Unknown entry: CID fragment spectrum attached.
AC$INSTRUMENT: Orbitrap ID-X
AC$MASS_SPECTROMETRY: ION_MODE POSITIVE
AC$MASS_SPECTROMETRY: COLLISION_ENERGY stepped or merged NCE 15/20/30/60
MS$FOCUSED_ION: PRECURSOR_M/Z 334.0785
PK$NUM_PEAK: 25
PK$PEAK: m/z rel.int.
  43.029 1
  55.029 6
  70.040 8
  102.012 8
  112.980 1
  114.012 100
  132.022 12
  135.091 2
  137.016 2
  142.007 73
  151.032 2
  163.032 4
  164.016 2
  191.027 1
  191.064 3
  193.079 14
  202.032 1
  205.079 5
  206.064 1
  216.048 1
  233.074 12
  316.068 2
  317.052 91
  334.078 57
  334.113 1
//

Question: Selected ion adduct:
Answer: [M+H]+
Question: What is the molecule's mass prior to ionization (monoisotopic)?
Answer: 333.0718
Question: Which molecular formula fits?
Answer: C14H15N5OS2
Question: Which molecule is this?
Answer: N-(3-cyano-6-methyl-4,5,6,7-tetrahydro-1-benzothiophen-2-yl)-2-(4H-1,2,4-triazol-3-ylsulfanyl)acetamide
Question: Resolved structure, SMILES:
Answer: CC1CCc2c(sc(NC(=O)CSc3ncn[nH]3)c2C#N)C1
